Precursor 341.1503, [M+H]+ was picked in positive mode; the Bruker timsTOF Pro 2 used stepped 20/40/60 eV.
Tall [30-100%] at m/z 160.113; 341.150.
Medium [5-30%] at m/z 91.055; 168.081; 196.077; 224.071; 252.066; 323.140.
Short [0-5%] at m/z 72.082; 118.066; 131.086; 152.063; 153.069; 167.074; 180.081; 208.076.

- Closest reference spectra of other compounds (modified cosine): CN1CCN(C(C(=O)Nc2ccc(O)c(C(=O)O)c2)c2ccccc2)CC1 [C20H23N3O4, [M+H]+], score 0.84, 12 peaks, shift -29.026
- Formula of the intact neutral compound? C19H20N2O4
- Do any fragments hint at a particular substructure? 91.055 = benzyl/tropylium
- Any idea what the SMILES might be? c1cc(O)c(C(=O)O)cc1NC(=O)C(c1ccccc1)N1CCCC1
